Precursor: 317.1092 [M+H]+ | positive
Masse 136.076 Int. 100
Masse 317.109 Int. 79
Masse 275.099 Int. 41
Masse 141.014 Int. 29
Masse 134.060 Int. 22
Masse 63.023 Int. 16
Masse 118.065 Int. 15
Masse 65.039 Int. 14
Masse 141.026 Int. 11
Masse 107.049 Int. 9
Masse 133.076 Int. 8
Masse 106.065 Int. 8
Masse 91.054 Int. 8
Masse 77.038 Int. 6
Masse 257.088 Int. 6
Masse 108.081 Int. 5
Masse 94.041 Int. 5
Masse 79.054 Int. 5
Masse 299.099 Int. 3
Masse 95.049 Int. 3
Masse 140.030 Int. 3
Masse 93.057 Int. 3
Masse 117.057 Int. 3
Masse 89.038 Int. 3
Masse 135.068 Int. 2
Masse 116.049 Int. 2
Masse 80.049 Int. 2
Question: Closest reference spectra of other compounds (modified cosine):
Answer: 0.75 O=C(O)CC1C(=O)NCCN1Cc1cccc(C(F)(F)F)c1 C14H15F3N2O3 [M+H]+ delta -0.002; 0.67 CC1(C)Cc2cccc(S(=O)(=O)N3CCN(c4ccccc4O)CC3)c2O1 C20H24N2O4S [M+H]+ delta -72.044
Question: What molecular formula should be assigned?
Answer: C17H14F2N2O2
Question: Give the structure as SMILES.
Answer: CC(=O)N1CCc2ccc(NC(=O)c3c(F)cccc3F)cc21
Question: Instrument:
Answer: Orbitrap ID-X, MSn scans merged into one pseudo-MS2
Question: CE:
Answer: NCE 20/40/45/60 merged
